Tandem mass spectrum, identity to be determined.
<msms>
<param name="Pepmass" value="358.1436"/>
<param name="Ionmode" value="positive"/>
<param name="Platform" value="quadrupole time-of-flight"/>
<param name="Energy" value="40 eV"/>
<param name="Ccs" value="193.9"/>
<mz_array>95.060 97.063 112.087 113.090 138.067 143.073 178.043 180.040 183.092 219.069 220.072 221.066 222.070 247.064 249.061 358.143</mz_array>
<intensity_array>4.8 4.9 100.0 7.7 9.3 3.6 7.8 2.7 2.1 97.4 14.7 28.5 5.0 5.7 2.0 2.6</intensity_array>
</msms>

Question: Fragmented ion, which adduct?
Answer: [M+H]+
Question: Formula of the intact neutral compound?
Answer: C18H20ClN5O
Question: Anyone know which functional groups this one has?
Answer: amide, benzene ring, pyrazole, aryl chloride
Question: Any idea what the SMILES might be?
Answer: c1(NC(=O)Cc2c(C)nn(-c3ccc(Cl)cc3)c2C)cc(C)nn1C
